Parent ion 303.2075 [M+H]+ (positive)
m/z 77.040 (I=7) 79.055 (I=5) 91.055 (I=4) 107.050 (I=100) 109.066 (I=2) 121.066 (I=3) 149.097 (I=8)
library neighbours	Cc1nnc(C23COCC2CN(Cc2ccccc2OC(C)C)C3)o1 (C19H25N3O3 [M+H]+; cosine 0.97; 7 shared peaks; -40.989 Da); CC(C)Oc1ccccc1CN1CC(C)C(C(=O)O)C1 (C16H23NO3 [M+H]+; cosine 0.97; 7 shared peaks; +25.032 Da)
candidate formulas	C18H26N2O2 (+2.6 ppm), C13H27ClN6 (+5.5 ppm), C13H26F4N2O (+6.9 ppm), C15H30N2O2S (-8.5 ppm); 11 CHNOPSFCl formulas within 10 ppm
formula	C18H26N2O2
precursor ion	C18H27N2O2+
fragments	149.097 C10H13O+, 121.066 C8H9O+, 107.050 C7H7O+, 91.055 C7H7+, 79.055 C6H7+, 77.040 C6H5+
smiles	CC(C)Oc1ccccc1CN1CCCC1C(=O)NC1CC1
instrument	Bruker timsTOF Pro 2
collision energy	40 eV
ccs	170.6
